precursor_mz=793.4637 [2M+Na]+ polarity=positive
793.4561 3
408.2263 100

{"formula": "C22H31N3O3", "fragments": "408.2263 C22H31N3NaO3+", "instrument": "Bruker timsTOF Pro 2", "collision_energy": "20 eV", "ccs": "288.6"}
